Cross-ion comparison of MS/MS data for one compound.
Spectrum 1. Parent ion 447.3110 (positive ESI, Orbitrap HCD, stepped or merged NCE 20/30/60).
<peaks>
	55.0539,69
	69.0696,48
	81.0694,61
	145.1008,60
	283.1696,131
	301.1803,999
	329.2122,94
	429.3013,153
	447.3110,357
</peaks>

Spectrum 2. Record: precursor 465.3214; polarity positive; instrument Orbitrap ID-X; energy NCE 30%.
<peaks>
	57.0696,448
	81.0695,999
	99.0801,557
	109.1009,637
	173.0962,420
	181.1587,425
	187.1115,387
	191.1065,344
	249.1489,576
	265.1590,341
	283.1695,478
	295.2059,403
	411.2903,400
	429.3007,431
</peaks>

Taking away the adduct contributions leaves 464.3143 from 447.3110 as [M+H-H2O]+, 464.3141 from 465.3214 as [M+H]+.
Q: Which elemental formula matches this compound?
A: C27H44O6
Q: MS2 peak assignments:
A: from the [M+H]+ precursor, 283.1695 C19H23O2+; 249.1489 C15H21O3+; 109.1009 C8H13+; 99.0801 C6H11O+; 81.0695 C6H9+
Q: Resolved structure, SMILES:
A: CC(C)CCC(O)C(C)(O)C1CCC2(O)C3=CC(=O)C4CC(O)C(O)CC4(C)C3CCC12C
Q: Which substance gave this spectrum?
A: Ponasterone A
Q: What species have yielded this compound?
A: Taxus cuspidata, Taxus brevifolia, among others
